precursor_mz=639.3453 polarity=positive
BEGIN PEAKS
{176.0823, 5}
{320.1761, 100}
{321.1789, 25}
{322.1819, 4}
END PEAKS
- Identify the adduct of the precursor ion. [2M+H]+
- Composition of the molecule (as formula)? C20H21N3O
- What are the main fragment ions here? 320.1761 C20H22N3O+, 176.0823 C9H10N3O+
- Connectivity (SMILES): [nH]1cc(CC(=O)NC2(C)CCCc3ccccc32)c2cccnc12
- Instrument: Bruker timsTOF Pro 2
- Which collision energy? 40 eV
- Collision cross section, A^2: 252.3
